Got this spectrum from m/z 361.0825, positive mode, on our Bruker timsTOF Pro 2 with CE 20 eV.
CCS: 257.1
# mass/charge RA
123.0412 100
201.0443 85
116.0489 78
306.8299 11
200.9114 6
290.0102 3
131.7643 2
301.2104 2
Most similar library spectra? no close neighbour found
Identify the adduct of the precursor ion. [M+Na]+
Possible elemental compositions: C15H18N2O5S (-1.1 ppm), C12H19FN2O6S (-4.5 ppm), C20H15FO4 (-6.4 ppm), C13H15FN6O2S (-8.4 ppm), C10H15F5N2O5 (+9.4 ppm); 94 CHNOPSFCl formulas within 10 ppm
What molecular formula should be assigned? C15H18N2O5S
Give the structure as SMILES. COC(=O)C(NS(=O)(=O)c1cnc(-c2ccccc2)o1)C(C)C
